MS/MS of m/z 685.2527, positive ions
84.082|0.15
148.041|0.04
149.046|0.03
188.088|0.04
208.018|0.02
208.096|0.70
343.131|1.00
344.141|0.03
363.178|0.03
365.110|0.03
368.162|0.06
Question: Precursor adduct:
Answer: [2M+H]+
Question: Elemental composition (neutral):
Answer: C13H21F3N2O3S
Question: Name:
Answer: 4,4,4-trifluoro-1-[4-(pyrrolidine-1-sulfonyl)piperidin-1-yl]butan-1-one
Question: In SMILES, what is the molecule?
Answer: O=C(CCC(F)(F)F)N1CCC(S(=O)(=O)N2CCCC2)CC1
Question: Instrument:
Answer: Bruker timsTOF Pro 2
Question: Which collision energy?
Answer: 40 eV
Question: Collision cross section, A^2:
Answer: 245.7
